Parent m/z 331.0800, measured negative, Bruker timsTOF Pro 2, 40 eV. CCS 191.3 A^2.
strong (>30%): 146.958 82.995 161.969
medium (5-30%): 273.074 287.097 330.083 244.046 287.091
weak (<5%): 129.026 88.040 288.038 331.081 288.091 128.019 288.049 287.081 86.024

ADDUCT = [M-H]-
NEUTRAL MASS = 332.0864
PRECURSOR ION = C13H19N2O4S2-
NEUTRAL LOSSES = CO2 (carbon dioxide) to 287.091
FORMULA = C13H20N2O4S2
SMILES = CN(CC(=O)O)C1CCCN(S(=O)(=O)c2cccs2)CC1
